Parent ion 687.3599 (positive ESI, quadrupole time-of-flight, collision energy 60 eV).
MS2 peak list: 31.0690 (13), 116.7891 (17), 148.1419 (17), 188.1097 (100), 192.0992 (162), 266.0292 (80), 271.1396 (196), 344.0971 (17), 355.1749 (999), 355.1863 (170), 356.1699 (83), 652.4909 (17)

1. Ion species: [2M+Na]+
2. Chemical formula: C17H24N4O3
3. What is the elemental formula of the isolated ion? C34H48N8NaO6+
4. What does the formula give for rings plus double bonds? 8
5. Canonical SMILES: CCC(NC(=O)N(C)C(C)Cc1ccc(O)cc1)c1noc(C)n1
